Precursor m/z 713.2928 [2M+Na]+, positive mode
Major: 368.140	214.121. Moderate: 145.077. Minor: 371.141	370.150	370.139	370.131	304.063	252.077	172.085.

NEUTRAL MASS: 345.1511
FORMULA: C18H23N3O2S
FRAGMENTS: 368.140 C18H23N3NaO2S+, 214.121 C12H17NNaO+, 145.077 C9H9N2+
GROUPS: alcohol, urea, benzene ring, thiazole
SMILES: Cc1ncc(CNC(=O)N(CCCO)C2CCc3ccccc32)s1
NAME: 1-(2,3-dihydro-1H-inden-1-yl)-1-(3-hydroxypropyl)-3-[(2-methyl-1,3-thiazol-5-yl)methyl]urea
INSTRUMENT: Bruker timsTOF Pro 2
COLLISION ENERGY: 60 eV
CCS: 263.3
